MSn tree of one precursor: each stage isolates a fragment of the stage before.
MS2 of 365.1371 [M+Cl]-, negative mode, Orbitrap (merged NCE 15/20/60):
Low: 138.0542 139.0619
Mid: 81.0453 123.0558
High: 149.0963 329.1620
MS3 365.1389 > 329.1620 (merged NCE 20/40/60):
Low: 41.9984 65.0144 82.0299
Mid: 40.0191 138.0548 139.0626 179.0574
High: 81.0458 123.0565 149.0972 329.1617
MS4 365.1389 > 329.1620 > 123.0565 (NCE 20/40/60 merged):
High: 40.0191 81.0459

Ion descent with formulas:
C17H22ClN4O3- -(ClH)-> C17H21N4O3-
From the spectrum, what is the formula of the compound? C17H22N4O3
Structure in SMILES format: Cc1ccc(C(C)C)c(OCC(=O)NNC(=O)c2cc(C)[nH]n2)c1
Common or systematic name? N'-[(2-isopropyl-5-methylphenoxy)acetyl]-3-methyl-1H-pyrazole-5-carbohydrazide
